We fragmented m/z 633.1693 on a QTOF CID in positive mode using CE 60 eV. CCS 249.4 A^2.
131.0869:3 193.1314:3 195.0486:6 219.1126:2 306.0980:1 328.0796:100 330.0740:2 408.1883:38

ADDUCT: [2M+Na]+
FORMULA: C13H17F2NO3S
SMILES: O=S(=O)(NCC(F)(F)CO)c1ccc2c(c1)CCCC2
NAME: N-(2,2-difluoro-3-hydroxypropyl)-5,6,7,8-tetrahydronaphthalene-2-sulfonamide
